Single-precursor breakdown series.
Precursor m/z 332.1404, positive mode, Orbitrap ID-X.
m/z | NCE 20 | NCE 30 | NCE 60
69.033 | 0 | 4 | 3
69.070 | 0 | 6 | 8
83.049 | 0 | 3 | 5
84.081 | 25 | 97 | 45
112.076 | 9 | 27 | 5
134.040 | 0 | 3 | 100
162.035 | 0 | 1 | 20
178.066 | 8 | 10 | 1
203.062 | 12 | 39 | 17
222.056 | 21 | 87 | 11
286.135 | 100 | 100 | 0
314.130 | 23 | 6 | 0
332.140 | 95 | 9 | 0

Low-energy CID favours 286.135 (C16H17FN3O+), whereas high-energy CID favours 134.040 (C8H5FN+).
Question: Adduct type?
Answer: [M+H]+
Question: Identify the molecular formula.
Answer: C17H18FN3O3
Question: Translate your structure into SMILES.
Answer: Cc1oc(-c2ccccc2F)nc1C(=O)NC1C(=O)NCCC1C
